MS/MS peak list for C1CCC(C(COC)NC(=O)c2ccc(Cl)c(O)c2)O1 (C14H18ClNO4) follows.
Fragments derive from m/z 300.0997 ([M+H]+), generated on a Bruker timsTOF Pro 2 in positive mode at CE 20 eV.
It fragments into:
Low [≤ 5 %]:
115.0759 [C6H11O2+] 172.0166 [C7H7ClNO2+]
Mid [5–30 %]:
97.0652 [C6H9O+] 154.9901 [C7H4ClO2+] 300.1003 [C14H19ClNO4+]
High [> 30 %]:
268.0742 [C13H15ClNO3+]
CCS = 166.4
